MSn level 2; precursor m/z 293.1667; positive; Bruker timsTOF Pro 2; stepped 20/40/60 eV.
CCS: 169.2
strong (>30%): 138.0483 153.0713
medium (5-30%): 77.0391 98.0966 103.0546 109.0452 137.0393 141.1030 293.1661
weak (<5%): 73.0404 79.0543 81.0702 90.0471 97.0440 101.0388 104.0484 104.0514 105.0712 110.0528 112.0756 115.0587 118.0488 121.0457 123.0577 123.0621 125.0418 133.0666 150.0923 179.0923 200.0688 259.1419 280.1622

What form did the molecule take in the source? [M+H-H2O]+
Candidate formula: C16H23FN2O3
Proposed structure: COc1cc(C(C)NC(=O)NCC2CCC(O)C2)ccc1F
